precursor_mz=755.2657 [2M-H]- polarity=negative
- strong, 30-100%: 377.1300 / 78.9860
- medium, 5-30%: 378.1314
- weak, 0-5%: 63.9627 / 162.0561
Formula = C17H22N4O4S
Precursor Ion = C34H43N8O8S2-
Smiles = Cn1ncc2c1CCN(S(C)(=O)=O)C2C(=O)NCCc1cccc(O)c1
Name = N-[2-(3-hydroxyphenyl)ethyl]-5-methanesulfonyl-1-methyl-1H,4H,5H,6H,7H-pyrazolo[4,3-c]pyridine-4-carboxamide
Instrument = Bruker timsTOF Pro 2
Collision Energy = 20/40/60 eV combined
Ccs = 261.3
